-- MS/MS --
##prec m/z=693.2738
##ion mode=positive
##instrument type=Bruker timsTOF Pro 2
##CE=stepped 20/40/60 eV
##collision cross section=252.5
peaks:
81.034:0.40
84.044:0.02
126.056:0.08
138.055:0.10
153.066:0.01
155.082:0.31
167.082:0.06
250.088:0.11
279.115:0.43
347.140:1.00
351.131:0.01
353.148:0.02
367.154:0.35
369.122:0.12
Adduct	[2M+H]+
Neutral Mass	346.1329
Formula	C18H19FN2O4
Fragments	347.140 C18H20FN2O4+, 250.088 C13H13FNO3+, 81.034 C5H5O+
Name	N-[2-(3-fluorophenoxy)ethyl]-1-[(furan-2-yl)methyl]-5-oxopyrrolidine-3-carboxamide
Smiles	O=C(NCCOc1cccc(F)c1)C1CC(=O)N(Cc2ccco2)C1
